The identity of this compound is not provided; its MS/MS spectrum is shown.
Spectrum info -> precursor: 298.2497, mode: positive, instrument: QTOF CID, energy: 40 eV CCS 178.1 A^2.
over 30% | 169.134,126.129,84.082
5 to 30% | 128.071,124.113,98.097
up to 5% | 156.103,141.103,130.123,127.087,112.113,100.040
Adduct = [M+H]+
Precursor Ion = C16H32N3O2+
Formula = C16H31N3O2
Rdbe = 3
Smiles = CCCN1CCC(NC(=O)N2CCC(OCC)CC2)CC1
Name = 4-ethoxy-N-(1-propylpiperidin-4-yl)piperidine-1-carboxamide
